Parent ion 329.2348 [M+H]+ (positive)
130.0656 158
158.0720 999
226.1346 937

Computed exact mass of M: 328.2263
Q: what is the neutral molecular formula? C19H28N4O
Which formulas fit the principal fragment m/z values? 226.1346 C14H16N3+, 158.0720 C9H8N3+, 130.0656 C9H8N+
Q: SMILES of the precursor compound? CC(C)C(O)CNCc1cn(C2CCCC2)nc1-c1ccccn1
MS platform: Bruker timsTOF Pro 2
CE: 40 eV
Collision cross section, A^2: 186.7
